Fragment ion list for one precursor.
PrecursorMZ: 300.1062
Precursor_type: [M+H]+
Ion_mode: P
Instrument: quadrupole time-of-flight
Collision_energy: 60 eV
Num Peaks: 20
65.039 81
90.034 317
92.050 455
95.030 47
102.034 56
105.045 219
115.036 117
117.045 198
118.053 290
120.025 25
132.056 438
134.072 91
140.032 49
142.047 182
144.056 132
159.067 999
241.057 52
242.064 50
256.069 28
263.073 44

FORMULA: C15H11F2N5
SMILES: NC1=Nc2nc3ccccc3n2C(c2ccc(F)cc2F)N1
NAME: 13-(2,4-difluorophenyl)-1,8,10,12-tetraazatricyclo[7.4.0.0,2,7]trideca-2,4,6,8,10-pentaen-11-amine
